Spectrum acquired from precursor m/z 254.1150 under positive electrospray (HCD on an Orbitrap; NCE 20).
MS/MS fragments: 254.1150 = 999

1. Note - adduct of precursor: [M+H]+
2. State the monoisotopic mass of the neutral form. 253.1076
3. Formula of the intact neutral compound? C12H11N7
4. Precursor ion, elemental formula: C12H12N7+
